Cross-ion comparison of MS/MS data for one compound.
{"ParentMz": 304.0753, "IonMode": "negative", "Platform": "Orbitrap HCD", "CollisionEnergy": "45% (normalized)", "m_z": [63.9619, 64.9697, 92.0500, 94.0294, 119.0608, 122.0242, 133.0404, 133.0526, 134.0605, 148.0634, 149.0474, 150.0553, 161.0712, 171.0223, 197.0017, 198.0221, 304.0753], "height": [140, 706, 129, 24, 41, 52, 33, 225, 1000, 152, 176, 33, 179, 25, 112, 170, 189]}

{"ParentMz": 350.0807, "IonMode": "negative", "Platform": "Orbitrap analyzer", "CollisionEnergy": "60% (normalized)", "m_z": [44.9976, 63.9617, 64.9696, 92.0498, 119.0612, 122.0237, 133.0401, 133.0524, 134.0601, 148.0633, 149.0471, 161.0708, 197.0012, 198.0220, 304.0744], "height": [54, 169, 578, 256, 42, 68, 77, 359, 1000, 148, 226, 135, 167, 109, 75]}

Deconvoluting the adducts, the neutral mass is 305.0826 from 304.0753 as [M-H]-; 305.0825 from 350.0807 as [M+HCOO]-.
Formula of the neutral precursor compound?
C14H15N3O3S
Exercise: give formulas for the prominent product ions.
from the [M+HCOO]- precursor, 134.0601 C8H8NO-; 133.0524 C8H7NO-; 92.0498 C6H6N-; 64.9696 HO2S-; 63.9617 O2S-
State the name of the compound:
N-(4-{[(3-pyridinylmethyl)amino]sulfonyl}phenyl)acetamide
Structure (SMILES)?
CC(=O)Nc1ccc(S(=O)(=O)NCc2cccnc2)cc1
